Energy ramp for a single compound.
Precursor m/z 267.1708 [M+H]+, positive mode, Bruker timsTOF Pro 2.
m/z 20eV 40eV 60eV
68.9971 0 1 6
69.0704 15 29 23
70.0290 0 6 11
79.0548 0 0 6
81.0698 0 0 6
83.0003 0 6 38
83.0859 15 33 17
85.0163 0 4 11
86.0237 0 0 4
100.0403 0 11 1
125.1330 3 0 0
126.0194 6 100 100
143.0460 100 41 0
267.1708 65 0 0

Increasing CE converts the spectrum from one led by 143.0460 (C5H7N2O3+) to one led by 126.0194 (C5H4NO3+).
Question: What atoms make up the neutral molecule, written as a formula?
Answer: C14H22N2O3
Question: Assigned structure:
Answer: o1nc(OC)cc1C(=O)NCC1(C)CCCCCC1
